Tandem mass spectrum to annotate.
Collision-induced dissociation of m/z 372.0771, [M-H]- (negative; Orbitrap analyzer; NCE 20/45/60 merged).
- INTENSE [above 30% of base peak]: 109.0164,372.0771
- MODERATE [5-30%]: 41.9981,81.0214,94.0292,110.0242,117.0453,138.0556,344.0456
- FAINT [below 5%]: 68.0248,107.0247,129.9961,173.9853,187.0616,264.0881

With [M-H]- as the ion type, we get M = 372.0771 + 1.0073 = 373.0844.
The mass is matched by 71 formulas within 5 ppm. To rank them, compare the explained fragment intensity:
C16H15N5O4S -0.3 ppm, 100%
C10H14F3N5O7 -0.4 ppm, 100%
C11H18F2N3O7P -1.8 ppm, 100%
C11H16ClN9O2S +2.0 ppm, 100%
On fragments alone C16H15N5O4S and C10H14F3N5O7 are a draw. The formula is C16H15N5O4S (-0.3 ppm, RDBE 12).
Fragments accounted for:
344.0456 C14H10N5O4S-, loss of ethylene (C2H4)
129.9961 C4H4NO2S-, loss of C12H10N4O2
94.0292 C5H4NO-, loss of C11H10N4O3S
68.0248 C2H2N3-, loss of C14H12N2O4S
41.9981 CNO-, loss of C15H14N4O3S; cyanate
Fragment-to-structure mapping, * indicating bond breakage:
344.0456 *Oc1ncccc1S(=O)(=O)NC(=O)c1ccc(-n2cnnc2)cc1
94.0292 *Oc1ncccc1*
68.0248 *n1cnnc1
Taken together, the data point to CCOc1ncccc1S(=O)(=O)NC(=O)c1ccc(-n2cnnc2)cc1 (C16H15N5O4S).
